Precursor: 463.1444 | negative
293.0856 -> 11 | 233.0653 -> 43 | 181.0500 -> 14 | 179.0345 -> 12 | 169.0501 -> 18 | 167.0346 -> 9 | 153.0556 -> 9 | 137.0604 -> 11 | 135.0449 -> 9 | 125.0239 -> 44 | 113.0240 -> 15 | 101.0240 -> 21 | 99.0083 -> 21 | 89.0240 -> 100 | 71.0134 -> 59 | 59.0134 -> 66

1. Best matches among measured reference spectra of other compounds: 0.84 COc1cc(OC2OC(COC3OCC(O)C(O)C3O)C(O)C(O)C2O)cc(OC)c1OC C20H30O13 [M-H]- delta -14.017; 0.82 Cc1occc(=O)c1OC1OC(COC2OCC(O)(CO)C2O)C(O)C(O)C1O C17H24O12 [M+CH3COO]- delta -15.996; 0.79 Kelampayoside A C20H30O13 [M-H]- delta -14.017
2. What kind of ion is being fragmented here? [M-H]-
3. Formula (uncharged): C19H28O13
4. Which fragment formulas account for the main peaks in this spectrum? 233.0653 C9H13O7-, 169.0501 C8H9O4-, 125.0239 C6H5O3-, 101.0240 C4H5O3-, 99.0083 C4H3O3-, 89.0240 C3H5O3-, 71.0134 C3H3O2-, 59.0134 C2H3O2-
5. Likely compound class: Organooxygen compounds / Carbohydrates and carbohydrate conjugates
6. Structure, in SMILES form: O(C)c1cc(OC2OC(COC3OCC(O)(CO)C3O)C(O)C(O)C2O)cc(OC)c1O
7. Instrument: Orbitrap ID-X
8. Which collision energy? NCE 30
